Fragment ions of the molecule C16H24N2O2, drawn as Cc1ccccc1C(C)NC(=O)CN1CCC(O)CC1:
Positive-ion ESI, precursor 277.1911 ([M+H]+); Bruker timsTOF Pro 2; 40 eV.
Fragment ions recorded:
119.0860:999[C9H11+] 114.0918:478[C6H12NO+] 91.0544:207[C7H7+] 117.0700:169[C9H9+] 96.0809:80[C6H10N+] 103.0549:37[C8H7+] 104.0623:35[C8H8+] 115.0542:22[C9H7+]
Ion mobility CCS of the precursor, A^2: 172.7
